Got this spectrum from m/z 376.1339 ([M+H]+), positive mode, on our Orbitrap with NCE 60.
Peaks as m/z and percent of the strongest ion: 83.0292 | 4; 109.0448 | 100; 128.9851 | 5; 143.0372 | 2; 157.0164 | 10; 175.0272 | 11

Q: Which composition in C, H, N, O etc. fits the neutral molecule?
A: C18H19ClFN5O
Q: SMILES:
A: c1c(Cl)c(C(=O)Nc2c(C)nn(Cc3cccc(F)c3)c2C)nn1CC
